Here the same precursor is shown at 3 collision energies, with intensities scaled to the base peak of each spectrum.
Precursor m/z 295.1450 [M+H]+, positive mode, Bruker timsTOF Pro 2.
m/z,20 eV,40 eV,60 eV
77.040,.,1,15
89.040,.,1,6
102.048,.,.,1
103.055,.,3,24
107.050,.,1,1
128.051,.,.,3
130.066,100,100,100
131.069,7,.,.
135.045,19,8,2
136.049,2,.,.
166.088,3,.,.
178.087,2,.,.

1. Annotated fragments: 135.045 C8H7O2+; 130.066 C9H8N+; 103.055 C8H7+; 77.040 C6H5+
2. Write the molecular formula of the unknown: C18H18N2O2
3. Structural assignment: CN(Cc1cccc2[nH]ccc12)C(=O)c1cccc(CO)c1
